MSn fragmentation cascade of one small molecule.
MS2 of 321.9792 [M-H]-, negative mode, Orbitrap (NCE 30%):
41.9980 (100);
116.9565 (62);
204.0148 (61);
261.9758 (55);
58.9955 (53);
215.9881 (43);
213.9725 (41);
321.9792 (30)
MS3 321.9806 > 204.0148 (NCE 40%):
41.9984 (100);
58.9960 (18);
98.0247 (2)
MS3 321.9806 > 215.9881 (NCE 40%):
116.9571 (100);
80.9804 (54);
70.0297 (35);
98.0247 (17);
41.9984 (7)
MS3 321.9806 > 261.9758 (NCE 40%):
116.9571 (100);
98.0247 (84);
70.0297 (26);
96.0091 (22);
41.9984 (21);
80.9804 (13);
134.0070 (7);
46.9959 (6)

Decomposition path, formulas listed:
C11H13ClNO2S3- -(C4H3ClS)-> C7H10NO2S2-
C11H13ClNO2S3- -(C3H6S2)-> C8H7ClNO2S-
C11H13ClNO2S3- -(C2H4S)-> C9H9ClNO2S2-
Q: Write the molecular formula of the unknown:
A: C11H14ClNO2S3
Q: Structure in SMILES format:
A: O=C(NCC1(O)CSCCSC1)c1ccc(Cl)s1
